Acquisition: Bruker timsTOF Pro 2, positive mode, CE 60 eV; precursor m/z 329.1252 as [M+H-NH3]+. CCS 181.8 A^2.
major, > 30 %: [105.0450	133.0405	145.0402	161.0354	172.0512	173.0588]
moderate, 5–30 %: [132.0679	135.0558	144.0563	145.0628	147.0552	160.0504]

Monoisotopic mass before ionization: 345.1437. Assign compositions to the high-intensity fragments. 161.0354 C8H5N2O2+; 133.0405 C7H5N2O+; 105.0450 C6H5N2+. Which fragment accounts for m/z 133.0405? C7H5N2O+. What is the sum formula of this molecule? C16H19N5O4. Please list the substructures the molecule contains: amide; benzene ring; imidazole. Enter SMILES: NC(=O)C(NC(=O)c1ccc2c(c1)[nH]c(=O)n2C1CCCC1)C(N)=O.
